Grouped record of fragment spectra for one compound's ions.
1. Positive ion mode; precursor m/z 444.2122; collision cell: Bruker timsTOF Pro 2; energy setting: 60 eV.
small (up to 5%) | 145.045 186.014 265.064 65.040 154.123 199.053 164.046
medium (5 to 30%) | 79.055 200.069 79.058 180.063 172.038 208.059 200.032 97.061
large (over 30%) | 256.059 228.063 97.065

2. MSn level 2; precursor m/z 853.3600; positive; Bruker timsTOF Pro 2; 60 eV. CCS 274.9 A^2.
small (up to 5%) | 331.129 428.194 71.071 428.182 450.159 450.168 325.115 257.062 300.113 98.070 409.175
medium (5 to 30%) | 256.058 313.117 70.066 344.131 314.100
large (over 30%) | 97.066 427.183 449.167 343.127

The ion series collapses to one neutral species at 426.1784 from 444.2122 as [M+NH4]+, 426.1764 from 853.3600 as [2M+H]+.
MolecularFormula: C21H25F3N2O4
Annotated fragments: from the [2M+H]+ precursor, 427.183 C21H26F3N2O4+, 314.100 C15H15F3NO3+, 256.058 C12H9F3NO2+, 97.066 C6H9O+, 70.066 C4H8N+
Annotated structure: C1CCOCC12CN(C(=O)c1cc(N3CCCC3=O)cc(C(F)(F)F)c1)CC(C)O2
